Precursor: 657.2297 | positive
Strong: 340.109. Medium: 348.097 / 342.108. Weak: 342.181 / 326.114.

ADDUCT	[2M+Na]+
NEUTRAL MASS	317.1198
FORMULA	C16H19N3O2S
INSTRUMENT	Bruker timsTOF Pro 2
COLLISION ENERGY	20 eV
CCS	249.2
